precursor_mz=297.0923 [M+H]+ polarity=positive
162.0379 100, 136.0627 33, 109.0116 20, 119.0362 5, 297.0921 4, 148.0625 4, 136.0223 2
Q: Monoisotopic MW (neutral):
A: 296.0844
Q: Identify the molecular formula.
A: C14H12N6S
Q: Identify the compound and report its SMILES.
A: c1ccc2sc(CCNc3ncnc4nc[nH]c34)nc2c1
Q: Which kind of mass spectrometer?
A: Bruker timsTOF Pro 2
Q: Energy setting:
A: stepped 20/40/60 eV
Q: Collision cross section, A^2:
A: 165.6
